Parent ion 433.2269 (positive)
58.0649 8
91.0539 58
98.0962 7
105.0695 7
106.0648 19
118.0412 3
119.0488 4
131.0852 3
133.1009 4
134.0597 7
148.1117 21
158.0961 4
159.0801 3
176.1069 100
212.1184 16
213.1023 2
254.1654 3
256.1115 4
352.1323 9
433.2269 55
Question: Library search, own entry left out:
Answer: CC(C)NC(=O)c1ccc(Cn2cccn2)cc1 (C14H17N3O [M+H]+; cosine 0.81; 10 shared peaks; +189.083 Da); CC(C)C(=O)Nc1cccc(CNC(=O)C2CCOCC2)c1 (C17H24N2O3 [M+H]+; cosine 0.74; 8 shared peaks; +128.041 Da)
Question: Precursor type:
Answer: [M+H]+
Question: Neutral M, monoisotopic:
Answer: 432.2195
Question: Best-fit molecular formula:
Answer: C22H32N4O3S
Question: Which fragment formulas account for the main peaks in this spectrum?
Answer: 176.1069 C11H14NO+; 148.1117 C10H14N+; 91.0539 C7H7+
Question: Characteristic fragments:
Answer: 91.0539 = benzyl/tropylium
Question: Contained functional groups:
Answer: amide, sulfonamide, benzene ring, piperidine, pyrazole
Question: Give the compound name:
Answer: 4-({3,5-DIMETHYL-4-[(4-METHYLPIPERIDIN-1-YL)SULFONYL]-1H-PYRAZOL-1-YL}METHYL)-N-(PROPAN-2-YL)BENZAMIDE
Question: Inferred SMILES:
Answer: Cc1nn(Cc2ccc(C(=O)NC(C)C)cc2)c(C)c1S(=O)(=O)N1CCC(C)CC1
Question: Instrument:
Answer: Orbitrap ID-X
Question: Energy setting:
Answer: NCE 20/30/60 merged
